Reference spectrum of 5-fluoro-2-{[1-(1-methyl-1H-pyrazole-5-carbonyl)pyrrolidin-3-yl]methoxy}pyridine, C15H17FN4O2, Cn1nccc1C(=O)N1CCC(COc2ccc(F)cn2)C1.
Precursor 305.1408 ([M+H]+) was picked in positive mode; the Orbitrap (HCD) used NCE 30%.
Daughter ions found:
strong (>30%): 109.0394 192.1130
medium (5-30%): 67.0540 110.0598 138.0660 223.0877
weak (<5%): 114.0348 179.0978 305.1406
